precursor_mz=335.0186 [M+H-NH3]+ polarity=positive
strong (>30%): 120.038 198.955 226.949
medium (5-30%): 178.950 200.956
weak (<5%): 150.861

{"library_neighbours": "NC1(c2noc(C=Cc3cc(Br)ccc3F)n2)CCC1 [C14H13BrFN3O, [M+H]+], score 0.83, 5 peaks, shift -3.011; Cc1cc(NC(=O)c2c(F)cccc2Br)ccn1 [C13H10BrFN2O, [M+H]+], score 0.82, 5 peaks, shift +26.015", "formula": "C15H15BrFN3O", "precursor_ion": "C15H13BrFN2O+", "fragments": "198.955 C8H5BrF+, 120.038 C8H5F+", "smiles": "NC1(c2noc(C=Cc3cc(Br)ccc3F)n2)CCCC1", "name": "1-{5-[2-(5-bromo-2-fluorophenyl)ethenyl]-1,2,4-oxadiazol-3-yl}cyclopentan-1-amine", "instrument": "Bruker timsTOF Pro 2", "collision_energy": "40 eV", "ccs": "172.2"}
